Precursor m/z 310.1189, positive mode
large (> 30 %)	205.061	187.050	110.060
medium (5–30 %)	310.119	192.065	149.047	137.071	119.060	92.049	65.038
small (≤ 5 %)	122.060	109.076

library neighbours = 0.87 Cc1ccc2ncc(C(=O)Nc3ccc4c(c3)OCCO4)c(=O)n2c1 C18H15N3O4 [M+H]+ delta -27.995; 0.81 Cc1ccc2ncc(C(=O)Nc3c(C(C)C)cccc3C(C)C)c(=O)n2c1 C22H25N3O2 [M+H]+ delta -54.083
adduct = [M+H]+
formula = C17H15N3O3
groups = amide; methoxy; benzene ring; pyridine; pyrimidine
smiles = COc1ccc(NC(=O)c2cnc3c(C)cccn3c2=O)cc1
instrument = Orbitrap ID-X, MSn scans merged into one pseudo-MS2
collision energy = merged NCE 20/30/40/60
